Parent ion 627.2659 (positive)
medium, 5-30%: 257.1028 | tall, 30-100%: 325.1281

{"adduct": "[2M+Na]+", "formula": "C15H18N4O3", "rdbe": "9", "groups": "amide, alcohol, pyrrolidine, furan", "smiles": "O=C(c1ccc(Cn2ccnn2)o1)N1CCC2CCC(O)C21", "name": "rac-(3aR,6S,6aS)-1-{5-[(1H-1,2,3-triazol-1-yl)methyl]furan-2-carbonyl}-octahydrocyclopenta[b]pyrrol-6-ol", "instrument": "Bruker timsTOF Pro 2", "collision_energy": "20/40/60 eV combined", "ccs": "238.0"}
